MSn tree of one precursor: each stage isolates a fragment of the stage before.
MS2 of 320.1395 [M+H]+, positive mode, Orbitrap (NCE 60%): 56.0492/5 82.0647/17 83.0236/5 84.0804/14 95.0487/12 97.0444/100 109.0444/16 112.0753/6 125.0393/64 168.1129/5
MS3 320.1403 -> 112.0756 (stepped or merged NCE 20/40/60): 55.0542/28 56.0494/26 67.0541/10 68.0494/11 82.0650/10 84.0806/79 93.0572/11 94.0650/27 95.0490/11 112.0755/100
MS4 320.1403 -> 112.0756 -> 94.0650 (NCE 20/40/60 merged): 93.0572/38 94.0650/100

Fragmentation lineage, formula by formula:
C16H19FN3O3+ -(C10H9FN2O2)-> C6H10NO+ -(H2O)-> C6H8N+
- What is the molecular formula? C16H18FN3O3
- Write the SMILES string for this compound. C(=O)(O)C(c1ccccc1F)N1CCC(c2nc(C)no2)CC1
